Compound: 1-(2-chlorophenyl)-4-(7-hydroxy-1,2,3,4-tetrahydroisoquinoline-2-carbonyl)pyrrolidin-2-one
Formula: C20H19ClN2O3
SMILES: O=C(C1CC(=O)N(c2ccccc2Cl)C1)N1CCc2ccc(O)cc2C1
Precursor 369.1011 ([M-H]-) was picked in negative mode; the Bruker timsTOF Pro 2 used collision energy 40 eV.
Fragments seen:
Intense, >30% | 119.050 [C8H7O-] 369.101 [C20H18ClN2O3-]
Moderate, 5-30% | 98.025 [C4H4NO2-] 146.062 [C9H8NO-] 184.076 [C12H10NO-] 214.089 [C13H12NO2-] 230.081 333.127 [C20H17N2O3-]
Faint, <5% | 144.044 148.078 [C9H10NO-] 174.055 197.047 202.089 [C12H12NO2-] 212.070 214.083 230.093 242.077 242.083 [C14H12NO3-]
